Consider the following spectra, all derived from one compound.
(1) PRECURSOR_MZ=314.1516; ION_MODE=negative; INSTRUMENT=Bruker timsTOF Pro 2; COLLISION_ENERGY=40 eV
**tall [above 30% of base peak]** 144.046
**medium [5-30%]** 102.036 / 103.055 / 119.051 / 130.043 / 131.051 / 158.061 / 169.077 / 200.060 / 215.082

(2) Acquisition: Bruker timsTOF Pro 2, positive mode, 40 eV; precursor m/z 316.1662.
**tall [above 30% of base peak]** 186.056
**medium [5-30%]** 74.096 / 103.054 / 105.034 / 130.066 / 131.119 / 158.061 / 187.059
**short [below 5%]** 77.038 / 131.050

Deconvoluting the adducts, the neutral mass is 315.1589 from 314.1516 as [M-H]-, 315.1589 from 316.1662 as [M+H]+.
{"formula": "C17H21N3O3", "fragments": "from the [M-H]- precursor, 215.082 C12H11N2O2-; 200.060 C11H8N2O2-; 169.077 C11H9N2-; 158.061 C10H8NO-; 144.046 C9H6NO-", "smiles": "c1ccccc1-c1cc(CC(=O)NCC(=O)NCC(C)C)no1"}
